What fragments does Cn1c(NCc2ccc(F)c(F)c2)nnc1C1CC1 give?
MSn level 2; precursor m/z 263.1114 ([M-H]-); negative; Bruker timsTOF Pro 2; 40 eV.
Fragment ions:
93.014; 90,
113.021; 100,
119.063; 7,
123.068; 21
